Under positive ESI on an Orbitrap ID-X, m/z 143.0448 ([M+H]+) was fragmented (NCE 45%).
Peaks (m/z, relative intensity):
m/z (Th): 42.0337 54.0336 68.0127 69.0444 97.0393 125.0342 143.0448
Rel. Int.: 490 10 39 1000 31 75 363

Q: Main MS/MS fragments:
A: 125.0342 C5H5N2O2+, 97.0393 C4H5N2O+, 69.0444 C3H5N2+, 68.0127 C3H2NO+
Q: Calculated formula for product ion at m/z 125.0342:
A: C5H5N2O2+
Q: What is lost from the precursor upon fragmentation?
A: H2O (water) to 125.0342, CH2O2 (formic acid (or H2O + CO)) to 97.0393
Q: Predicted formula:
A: C5H6N2O3
Q: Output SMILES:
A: Cn1cc(C(=O)O)[nH]c1=O
